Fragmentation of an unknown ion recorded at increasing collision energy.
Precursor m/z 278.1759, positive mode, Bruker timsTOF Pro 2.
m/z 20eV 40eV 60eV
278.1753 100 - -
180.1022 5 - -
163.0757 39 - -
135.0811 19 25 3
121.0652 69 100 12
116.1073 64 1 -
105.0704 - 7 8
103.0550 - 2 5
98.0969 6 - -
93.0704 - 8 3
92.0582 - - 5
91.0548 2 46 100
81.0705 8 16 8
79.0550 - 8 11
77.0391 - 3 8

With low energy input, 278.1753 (C16H24NO3+) is the prominent product ion; with high energy input, 91.0548 (C7H7+) is.
- How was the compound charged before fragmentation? [M+H]+
- What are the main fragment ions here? 163.0757 C10H11O2+, 135.0811 C9H11O+, 121.0652 C8H9O+, 116.1073 C6H14NO+, 91.0548 C7H7+, 81.0705 C6H9+, 79.0550 C6H7+
- Formula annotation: C16H23NO3
- Elucidated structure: COc1ccccc1CCC(=O)NC1CCC(O)CC1
- Name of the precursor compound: N-(4-hydroxycyclohexyl)-3-(2-methoxyphenyl)propanamide
